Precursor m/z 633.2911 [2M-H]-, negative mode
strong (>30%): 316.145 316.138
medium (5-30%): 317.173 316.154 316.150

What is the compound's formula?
C15H19N5O3
Instrument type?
Bruker timsTOF Pro 2
Which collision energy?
20 eV
CCS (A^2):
238.6
